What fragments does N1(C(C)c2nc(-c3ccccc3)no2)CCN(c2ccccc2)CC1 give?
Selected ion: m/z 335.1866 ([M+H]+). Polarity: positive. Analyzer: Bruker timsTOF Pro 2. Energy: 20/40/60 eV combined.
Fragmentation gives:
LARGE [30-100%]: [189.140 [C12H17N2+]]
MEDIUM [5-30%]: [84.082 [C5H10N+]; 104.051 [C7H6N+]; 132.082 [C9H10N+]; 160.100 [C10H12N2+]]
SMALL [0-5%]: [77.040 [C6H5+]; 120.082 [C8H10N+]; 174.116 [C11H14N2+]]
